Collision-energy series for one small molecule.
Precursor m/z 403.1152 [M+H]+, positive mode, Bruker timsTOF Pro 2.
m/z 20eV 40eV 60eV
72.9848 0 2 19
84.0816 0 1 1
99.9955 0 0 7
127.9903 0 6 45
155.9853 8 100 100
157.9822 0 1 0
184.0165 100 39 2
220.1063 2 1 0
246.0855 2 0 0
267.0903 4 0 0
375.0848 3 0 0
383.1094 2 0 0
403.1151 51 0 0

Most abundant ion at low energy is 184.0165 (C8H7ClNO2+); at high energy it is 155.9853 (C6H3ClNO2+).
Q: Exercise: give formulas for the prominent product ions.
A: 184.0165 C8H7ClNO2+; 155.9853 C6H3ClNO2+; 127.9903 C5H3ClNO+
Q: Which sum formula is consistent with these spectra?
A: C17H18ClF3N4O2
Q: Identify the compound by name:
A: 3-chloro-2-ethoxy-5-{3-[3-(trifluoromethyl)-1H-pyrazol-1-yl]piperidine-1-carbonyl}pyridine
Q: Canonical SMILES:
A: CCOc1ncc(C(=O)N2CCCC(n3ccc(C(F)(F)F)n3)C2)cc1Cl
